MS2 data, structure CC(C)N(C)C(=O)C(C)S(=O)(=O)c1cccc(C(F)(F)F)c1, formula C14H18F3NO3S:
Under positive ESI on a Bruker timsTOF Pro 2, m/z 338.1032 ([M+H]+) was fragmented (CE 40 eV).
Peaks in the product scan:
dominant (> 30 %): 87.068, 145.027, 173.031, 192.993, 208.989
intermediate (5–30 %): 68.050, 69.057, 86.060, 114.092, 164.999, 173.057, 278.046
minor (≤ 5 %): 129.115, 190.998, 194.990, 210.983, 265.015, 296.057
CCS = 168.5
